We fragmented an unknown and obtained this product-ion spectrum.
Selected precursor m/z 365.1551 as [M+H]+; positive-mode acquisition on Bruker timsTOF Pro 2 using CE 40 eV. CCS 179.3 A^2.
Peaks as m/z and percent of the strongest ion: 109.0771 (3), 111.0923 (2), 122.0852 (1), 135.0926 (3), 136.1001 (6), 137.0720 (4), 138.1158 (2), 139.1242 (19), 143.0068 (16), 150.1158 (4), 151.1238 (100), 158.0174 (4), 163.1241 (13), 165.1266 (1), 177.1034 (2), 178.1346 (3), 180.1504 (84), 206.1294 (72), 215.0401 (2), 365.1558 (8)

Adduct [M+H]+ -> M = 365.1551 - 1.0073 = 364.1478 Da
A 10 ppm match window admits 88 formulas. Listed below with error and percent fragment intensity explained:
C15H23ClF2N4O2 +0.2 ppm, 100%
C14H23F2N4O3P +0.7 ppm, 100%
C13H19F3N6O3 +2.1 ppm, 100%
C18H22ClFN4O +3.3 ppm, 100%
C17H22FN4O2P +3.8 ppm, 100%
Product-ion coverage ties C18H22ClFN4O with C13H19F3N6O3; formula assigned as C18H22ClFN4O (+3.3 ppm, RDBE 9).
Top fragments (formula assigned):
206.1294 C11H16N3O+, loss of C7H7ClFN
158.0174 C7H6ClFN+, loss of C11H17N3O
143.0068 C7H5ClF+, loss of C11H18N4O
139.1242 C8H15N2+, loss of C10H8ClFN2O
Each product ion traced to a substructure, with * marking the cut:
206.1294 *C(=O)N1CCc2c(nc(C(C)C)n2C)C1
158.0174 *NCc1ccc(F)c(Cl)c1
143.0068 *Cc1ccc(F)c(Cl)c1
Match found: C18H22ClFN4O / n1c2c(n(C)c1C(C)C)CCN(C(=O)NCc1ccc(F)c(Cl)c1)C2
